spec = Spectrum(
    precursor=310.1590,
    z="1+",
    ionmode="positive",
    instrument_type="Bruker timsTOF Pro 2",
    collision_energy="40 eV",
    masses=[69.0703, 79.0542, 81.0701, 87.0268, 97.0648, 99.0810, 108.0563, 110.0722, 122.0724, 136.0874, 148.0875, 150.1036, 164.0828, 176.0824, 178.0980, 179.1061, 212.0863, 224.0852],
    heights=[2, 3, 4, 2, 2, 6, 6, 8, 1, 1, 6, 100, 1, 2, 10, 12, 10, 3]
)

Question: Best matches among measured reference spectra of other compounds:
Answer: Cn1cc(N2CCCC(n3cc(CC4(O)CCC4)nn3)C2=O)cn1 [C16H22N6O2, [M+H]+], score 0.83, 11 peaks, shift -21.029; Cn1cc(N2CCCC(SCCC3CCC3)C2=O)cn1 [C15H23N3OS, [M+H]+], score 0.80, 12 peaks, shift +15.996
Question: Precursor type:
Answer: [M+H]+
Question: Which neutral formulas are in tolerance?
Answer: C12H24FN3O3S (-1.7 ppm), C15H23N3O2S (+2.0 ppm), C13H25FNO4P (+3.9 ppm), C11H23N3O7 (-6.1 ppm), C16H24NO3P (+7.6 ppm); 27 CHNOPSFCl formulas within 10 ppm
Question: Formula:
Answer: C15H23N3O2S
Question: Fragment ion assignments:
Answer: 212.0863 C9H14N3OS+, 178.0980 C9H12N3O+, 150.1036 C8H12N3+
Question: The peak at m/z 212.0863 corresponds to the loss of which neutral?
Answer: C6H10O
Question: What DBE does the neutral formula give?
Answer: 6
Question: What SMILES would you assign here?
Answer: Cn1cc(N2CCCC(SCC3CCOCC3)C2=O)cn1
